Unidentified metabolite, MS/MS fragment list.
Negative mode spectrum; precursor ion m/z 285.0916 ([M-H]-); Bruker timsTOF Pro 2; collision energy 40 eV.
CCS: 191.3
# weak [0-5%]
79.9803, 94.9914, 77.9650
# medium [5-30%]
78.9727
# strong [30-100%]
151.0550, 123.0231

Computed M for [M-H]-: 285.0916 + 1.0073 = 286.0989
Filtering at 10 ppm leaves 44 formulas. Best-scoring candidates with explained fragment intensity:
C12H18N2O4S +0.5 ppm, 100%
C9H19FN2O5S -3.5 ppm, 100%
C7H19ClN6O2S +3.5 ppm, 100%
C10H17F3N2O2S +9.1 ppm, 100%
Rather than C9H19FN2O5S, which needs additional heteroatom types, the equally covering C12H18N2O4S is selected (+0.5 ppm, RDBE 5).
The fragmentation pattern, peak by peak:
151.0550 C4H11N2O2S-, loss of C8H6O2
123.0231 C2H7N2O2S-, loss of C10H10O2
79.9803 H2NO2S-, loss of C12H15NO2
78.9727 HNO2S-, loss of C12H16NO2
Record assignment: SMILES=CCN(CC)S(=O)(=O)NCc1ccc(C(=O)O)cc1; formula=C12H18N2O4S
